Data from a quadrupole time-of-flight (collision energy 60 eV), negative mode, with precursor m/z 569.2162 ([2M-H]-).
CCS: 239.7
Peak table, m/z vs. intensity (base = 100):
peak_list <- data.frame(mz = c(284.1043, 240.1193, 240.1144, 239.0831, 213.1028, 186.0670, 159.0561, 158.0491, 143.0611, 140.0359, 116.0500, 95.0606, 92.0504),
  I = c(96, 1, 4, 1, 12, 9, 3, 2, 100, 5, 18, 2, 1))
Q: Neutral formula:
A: C15H15N3O3
Q: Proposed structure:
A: n1(-c2ccccc2)cc(C(=O)NC2CC(C(=O)O)C2)cn1
